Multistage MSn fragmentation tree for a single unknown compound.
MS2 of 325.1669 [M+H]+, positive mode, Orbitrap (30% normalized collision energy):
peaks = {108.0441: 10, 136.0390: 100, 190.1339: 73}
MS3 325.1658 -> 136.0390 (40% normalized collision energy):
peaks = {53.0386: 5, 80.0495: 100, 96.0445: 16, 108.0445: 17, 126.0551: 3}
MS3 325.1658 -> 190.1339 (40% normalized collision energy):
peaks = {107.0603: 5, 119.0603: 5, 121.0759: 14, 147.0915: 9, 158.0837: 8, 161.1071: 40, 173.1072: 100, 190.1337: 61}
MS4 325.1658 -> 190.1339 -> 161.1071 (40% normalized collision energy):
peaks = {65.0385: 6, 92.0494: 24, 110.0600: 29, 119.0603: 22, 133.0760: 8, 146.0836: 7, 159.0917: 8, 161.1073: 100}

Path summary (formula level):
C18H21N4O2+ -(C11H15N3)-> C7H6NO2+
C18H21N4O2+ -(C7H5NO2)-> C11H16N3+ -(CH3N)-> C10H13N2+
1. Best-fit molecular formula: C18H20N4O2
2. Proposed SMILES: O=C(Cn1ccccc1=O)N1Cc2ncccc2N2CCCC2C1
